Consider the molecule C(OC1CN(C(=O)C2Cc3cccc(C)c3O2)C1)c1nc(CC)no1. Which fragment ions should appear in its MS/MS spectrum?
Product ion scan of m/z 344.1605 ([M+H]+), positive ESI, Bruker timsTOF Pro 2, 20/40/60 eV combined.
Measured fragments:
79.0546 46 C6H7+
81.0463 187 C4H5N2+
105.0707 441 C8H9+
109.0769 114 C6H9N2+
111.0559 65 C5H7N2O+
113.0715 52 C5H9N2O+
133.0656 304 C9H9O+
344.1609 999 C18H22N3O4+
Ion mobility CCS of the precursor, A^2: 171.3
